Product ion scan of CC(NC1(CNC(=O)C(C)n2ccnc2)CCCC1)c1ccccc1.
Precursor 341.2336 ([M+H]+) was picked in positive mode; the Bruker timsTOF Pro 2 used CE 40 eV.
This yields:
220.1464:624 152.1091:166 140.0846:269 105.0697:999 98.0964:357 95.0611:379 81.0694:100 79.0554:118 77.0374:83 69.0454:188
